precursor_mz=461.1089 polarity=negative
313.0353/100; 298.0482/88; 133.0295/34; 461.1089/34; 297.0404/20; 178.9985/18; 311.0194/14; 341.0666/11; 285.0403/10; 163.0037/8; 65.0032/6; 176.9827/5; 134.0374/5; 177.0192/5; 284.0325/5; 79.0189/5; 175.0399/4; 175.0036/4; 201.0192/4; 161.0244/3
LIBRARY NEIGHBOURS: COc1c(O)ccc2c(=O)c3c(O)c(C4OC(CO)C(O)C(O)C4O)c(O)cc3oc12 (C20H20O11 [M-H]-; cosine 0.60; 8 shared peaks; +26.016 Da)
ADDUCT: [M-H]-
FORMULA: C22H22O11
FRAGMENTS: 313.0353 C16H9O7-; 298.0482 C16H10O6-; 297.0404 C16H9O6-
NP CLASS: Shikimates and Phenylpropanoids / Flavonoids
NAME: Swertiajaponin
SMILES: COc1cc2oc(-c3ccc(O)c(O)c3)cc(=O)c2c(O)c1C1OC(CO)C(O)C(O)C1O
REPORTED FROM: Swertia japonica, Swertia leducii, among others
INSTRUMENT: Orbitrap ID-X, MSn scans merged into one pseudo-MS2
COLLISION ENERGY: NCE 20/40/60 merged
